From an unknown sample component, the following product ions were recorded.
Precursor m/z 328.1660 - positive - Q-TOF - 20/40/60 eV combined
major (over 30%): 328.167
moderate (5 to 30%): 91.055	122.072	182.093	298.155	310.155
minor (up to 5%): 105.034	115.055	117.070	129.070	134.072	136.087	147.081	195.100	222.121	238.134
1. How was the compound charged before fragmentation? [M+H]+
2. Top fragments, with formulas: 182.093 C8H12N3O2+; 122.072 C6H8N3+; 91.055 C7H7+
3. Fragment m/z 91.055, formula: C7H7+
4. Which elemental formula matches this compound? C18H21N3O3
5. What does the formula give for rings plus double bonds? 10
6. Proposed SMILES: COC(=O)C1CCn2c(nnc2C2OCCC2c2ccccc2)C1
